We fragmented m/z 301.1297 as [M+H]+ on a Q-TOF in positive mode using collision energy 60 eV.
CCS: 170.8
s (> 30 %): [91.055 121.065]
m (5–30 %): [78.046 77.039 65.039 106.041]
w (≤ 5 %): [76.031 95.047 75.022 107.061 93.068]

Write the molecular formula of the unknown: C15H16N4O3
Please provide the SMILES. COc1cccc(Cn2cnc3c2c(=O)n(C)c(=O)n3C)c1
